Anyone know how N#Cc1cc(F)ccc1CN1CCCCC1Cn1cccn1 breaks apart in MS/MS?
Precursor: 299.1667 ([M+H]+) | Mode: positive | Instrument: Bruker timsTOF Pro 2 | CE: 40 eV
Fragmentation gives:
mz 134.040 abund 1.000 "C8H5FN+"
mz 231.130 abund 0.172 "C14H16FN2+"
mz 177.083 abund 0.160 "C10H10FN2+"
mz 203.098 abund 0.034 "C12H12FN2+"
mz 96.081 abund 0.027 "C6H10N+"
mz 163.067 abund 0.025 "C9H8FN2+"
mz 107.029 abund 0.021 "C7H4F+"
CCS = 164.4
